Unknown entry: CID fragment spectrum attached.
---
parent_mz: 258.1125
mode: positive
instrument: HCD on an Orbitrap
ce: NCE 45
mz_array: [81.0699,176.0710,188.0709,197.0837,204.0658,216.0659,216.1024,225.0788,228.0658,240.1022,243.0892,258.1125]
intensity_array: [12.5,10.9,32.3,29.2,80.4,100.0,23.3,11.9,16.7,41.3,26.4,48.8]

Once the [M+H]+ adduct is accounted for, M = 258.1125 - 1.0073 = 257.1052 Da.
Filtering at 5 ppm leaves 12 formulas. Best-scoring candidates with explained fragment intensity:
C15H15NO3 +0.1 ppm, 100%
C6H17FN5O3P -0.3 ppm, 100%
C7H17ClFN5O2 -1.0 ppm, 94%
Fragment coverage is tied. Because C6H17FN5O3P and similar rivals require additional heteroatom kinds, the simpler C15H15NO3 is chosen (+0.1 ppm; RDBE 9).
Breaking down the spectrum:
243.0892 C14H13NO3+, loss of a methyl radical (CH3)
240.1022 C15H14NO2+, loss of water (H2O)
228.0658 C13H10NO3+, loss of C2H6
225.0788 C14H11NO2+, loss of CH5O
216.1024 C13H14NO2+, loss of C2H2O
216.0659 C12H10NO3+, loss of C3H6
197.0837 C13H11NO+, loss of C2H5O2
188.0709 C11H10NO2+, loss of C4H6O
176.0710 C10H10NO2+, loss of C5H6O
Which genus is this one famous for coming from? Haplophyllum
Here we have Haplamine, C15H15NO3, whose SMILES is COc1ccc2[nH]c(=O)c3c(c2c1)OC(C)(C)C=C3.
